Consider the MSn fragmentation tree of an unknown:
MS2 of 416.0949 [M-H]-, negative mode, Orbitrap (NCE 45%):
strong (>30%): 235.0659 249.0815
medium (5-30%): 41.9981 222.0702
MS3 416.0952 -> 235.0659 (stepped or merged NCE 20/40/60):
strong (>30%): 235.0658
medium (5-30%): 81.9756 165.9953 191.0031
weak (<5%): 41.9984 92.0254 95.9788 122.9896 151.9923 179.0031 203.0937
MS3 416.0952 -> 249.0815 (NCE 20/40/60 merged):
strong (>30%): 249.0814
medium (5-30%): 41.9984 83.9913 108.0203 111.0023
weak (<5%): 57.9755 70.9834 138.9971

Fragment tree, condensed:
C19H19ClN5O2S- -(C9H8ClNO)-> C10H11N4OS-
C19H19ClN5O2S- -(C8H6ClNO)-> C11H13N4OS-
1. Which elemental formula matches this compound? C19H20ClN5O2S
2. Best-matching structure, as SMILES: Cc1ccc(Cl)cc1NC(=O)Cn1cnc2nc(N3CCCCC3)sc2c1=O
